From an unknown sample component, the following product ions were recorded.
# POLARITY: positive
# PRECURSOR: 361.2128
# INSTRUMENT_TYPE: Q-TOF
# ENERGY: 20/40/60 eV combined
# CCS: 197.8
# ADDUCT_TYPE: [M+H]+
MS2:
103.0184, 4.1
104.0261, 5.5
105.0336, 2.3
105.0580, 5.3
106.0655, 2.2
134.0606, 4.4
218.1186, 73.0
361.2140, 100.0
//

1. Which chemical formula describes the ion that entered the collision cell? C20H29N2O4+
2. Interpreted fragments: 218.1186 C13H16NO2+; 105.0580 C7H7N+; 104.0261 C7H4O+
3. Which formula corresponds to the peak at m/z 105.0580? C7H7N+
4. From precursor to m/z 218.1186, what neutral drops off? C7H13NO2
5. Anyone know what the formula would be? C20H28N2O4
6. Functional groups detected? amide; benzene ring; morpholine
7. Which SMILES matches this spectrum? CC(C)(C)CNC(=O)c1ccc(C(=O)N2CCOCC23CCOC3)cc1
